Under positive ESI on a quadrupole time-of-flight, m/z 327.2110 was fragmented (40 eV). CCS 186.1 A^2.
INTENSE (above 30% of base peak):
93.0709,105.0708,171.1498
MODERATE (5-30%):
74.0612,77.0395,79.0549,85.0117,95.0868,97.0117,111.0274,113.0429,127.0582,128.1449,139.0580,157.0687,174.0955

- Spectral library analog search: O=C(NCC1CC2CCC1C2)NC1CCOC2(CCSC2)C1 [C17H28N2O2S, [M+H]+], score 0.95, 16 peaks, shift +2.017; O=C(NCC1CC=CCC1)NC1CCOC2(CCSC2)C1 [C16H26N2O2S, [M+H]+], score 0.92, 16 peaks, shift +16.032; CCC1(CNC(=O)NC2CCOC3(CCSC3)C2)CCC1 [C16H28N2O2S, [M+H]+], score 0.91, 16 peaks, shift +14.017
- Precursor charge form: [M+H]+
- What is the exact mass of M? 326.2028
- Elemental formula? C17H30N2O2S
- Formula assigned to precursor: C17H31N2O2S+
- Fragmentation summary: 171.1498 C9H19N2O+; 157.0687 C8H13OS+; 139.0580 C8H11S+; 105.0708 C8H9+; 93.0709 C7H9+
- What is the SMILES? O=C(NCCC1CCCCC1)NC1CCOC2(CCSC2)C1
- Name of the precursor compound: 1-(2-cyclohexylethyl)-3-{6-oxa-2-thiaspiro[4.5]decan-9-yl}urea
